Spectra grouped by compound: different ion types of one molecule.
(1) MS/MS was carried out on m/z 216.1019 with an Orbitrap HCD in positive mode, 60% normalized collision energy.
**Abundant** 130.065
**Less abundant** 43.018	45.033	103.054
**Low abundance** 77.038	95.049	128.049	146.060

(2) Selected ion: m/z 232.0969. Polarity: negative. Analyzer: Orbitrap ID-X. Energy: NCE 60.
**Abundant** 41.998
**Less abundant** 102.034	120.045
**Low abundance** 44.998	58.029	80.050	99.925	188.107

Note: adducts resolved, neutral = 233.1052 from 216.1019 as [M+H-H2O]+; 233.1042 from 232.0969 as [M-H]-.
What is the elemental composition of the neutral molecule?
C13H15NO3
Fragment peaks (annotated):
from the [M-H]- precursor, 188.107 C12H14NO-, 120.045 C7H6NO-, 102.034 C7H4N-, 44.998 CHO2-, 41.998 CNO-
Elucidated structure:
O=C(O)C1CCCN(C(=O)c2ccccc2)C1
State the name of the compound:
1-Benzoylpiperidine-3-carboxylic acid
